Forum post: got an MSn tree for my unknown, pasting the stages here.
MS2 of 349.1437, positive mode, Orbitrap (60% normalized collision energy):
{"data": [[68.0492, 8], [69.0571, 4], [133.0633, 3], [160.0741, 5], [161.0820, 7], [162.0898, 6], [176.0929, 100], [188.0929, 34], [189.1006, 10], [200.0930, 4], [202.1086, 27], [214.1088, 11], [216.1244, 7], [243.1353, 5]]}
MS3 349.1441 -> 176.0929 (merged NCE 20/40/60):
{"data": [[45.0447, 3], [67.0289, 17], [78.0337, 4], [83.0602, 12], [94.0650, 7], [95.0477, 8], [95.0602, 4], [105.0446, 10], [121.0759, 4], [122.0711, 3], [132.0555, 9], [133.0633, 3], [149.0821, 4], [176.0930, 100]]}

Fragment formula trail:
C15H21N6O2S+ -(C7H11NO2S)-> C8H10N5+
Question: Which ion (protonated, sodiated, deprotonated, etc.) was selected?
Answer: [M+H]+
Question: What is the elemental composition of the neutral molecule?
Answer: C15H20N6O2S
Question: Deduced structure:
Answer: n1cc(C)cn1-c1cc(N2CCN(S(=O)(=O)C3CC3)CC2)ncn1
